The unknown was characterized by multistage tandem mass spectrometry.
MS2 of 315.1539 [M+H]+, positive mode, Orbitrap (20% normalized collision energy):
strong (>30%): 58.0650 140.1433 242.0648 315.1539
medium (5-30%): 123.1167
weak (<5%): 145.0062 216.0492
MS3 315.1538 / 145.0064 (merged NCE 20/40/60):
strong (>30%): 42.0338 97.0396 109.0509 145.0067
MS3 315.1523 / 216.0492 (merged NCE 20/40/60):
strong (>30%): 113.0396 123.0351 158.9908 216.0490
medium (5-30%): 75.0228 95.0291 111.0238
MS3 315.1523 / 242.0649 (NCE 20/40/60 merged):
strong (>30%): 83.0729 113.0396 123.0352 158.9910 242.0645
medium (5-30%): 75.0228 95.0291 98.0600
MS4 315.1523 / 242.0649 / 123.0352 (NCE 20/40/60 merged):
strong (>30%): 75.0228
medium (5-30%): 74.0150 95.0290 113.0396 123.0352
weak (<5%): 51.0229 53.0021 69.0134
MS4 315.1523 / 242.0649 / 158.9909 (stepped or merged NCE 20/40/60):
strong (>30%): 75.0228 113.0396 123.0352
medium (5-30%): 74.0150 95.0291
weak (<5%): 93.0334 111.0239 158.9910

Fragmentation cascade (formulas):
C15H24FN2O2S+, minus C6H13N gives C9H11FNO2S+
C15H24FN2O2S+, minus C4H11N gives C11H13FNO2S+, minus C8H4F gives C3H9NO2S+
C15H24FN2O2S+, minus C4H11N gives C11H13FNO2S+, minus C5H9N gives C6H4FO2S+
State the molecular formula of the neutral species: C15H23FN2O2S. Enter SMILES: CC1(C)CC(NS(=O)(=O)c2ccccc2F)CC(C)(C)N1.
